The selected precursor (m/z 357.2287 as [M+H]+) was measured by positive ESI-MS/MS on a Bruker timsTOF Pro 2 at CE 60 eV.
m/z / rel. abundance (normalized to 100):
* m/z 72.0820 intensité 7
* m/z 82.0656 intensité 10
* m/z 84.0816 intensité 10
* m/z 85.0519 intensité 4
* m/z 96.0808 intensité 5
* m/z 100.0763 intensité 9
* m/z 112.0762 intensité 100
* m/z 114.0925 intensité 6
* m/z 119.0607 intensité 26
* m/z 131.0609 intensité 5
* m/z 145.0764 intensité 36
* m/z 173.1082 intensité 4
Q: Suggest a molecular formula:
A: C20H28N4O2
Q: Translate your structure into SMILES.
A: CC(C(=O)N(CC1CC1)CC1CN(C)CCO1)n1cnc2ccccc21
